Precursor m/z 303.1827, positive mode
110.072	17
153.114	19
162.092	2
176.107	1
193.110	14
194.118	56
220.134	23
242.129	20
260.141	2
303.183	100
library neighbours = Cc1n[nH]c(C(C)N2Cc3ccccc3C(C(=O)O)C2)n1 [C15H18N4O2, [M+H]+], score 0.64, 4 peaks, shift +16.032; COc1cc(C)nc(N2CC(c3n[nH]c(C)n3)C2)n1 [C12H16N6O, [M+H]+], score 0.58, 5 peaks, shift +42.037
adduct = [M+H]+
candidate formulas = C10H24F2N4O4 (-3.8 ppm), C16H22N4O2 (+3.8 ppm), C9H19FN10O (+8.9 ppm); 18 CHNOPSFCl formulas within 10 ppm
formula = C16H22N4O2
fragments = 242.129 C14H16N3O+, 220.134 C13H18NO2+, 194.118 C11H16NO2+, 193.110 C9H13N4O+, 153.114 C7H13N4+, 110.072 C5H8N3+
smiles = COc1cccc(C2CN(C(C)c3nc(C)n[nH]3)CCO2)c1
name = 2-(3-methoxyphenyl)-4-[1-(3-methyl-1H-1,2,4-triazol-5-yl)ethyl]morpholine
instrument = Bruker timsTOF Pro 2
collision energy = 20 eV
